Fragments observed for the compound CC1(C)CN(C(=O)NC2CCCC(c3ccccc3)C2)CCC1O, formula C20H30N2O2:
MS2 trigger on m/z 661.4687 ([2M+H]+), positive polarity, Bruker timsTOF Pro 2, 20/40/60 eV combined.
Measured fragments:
112.1124 12 (C7H14N+); 130.1232 28 (C7H16NO+);
138.0928 5 (C8H12NO+); 156.1031 5 (C8H14NO2+);
331.2389 100 (C20H31N2O2+)
CCS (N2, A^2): 262.6
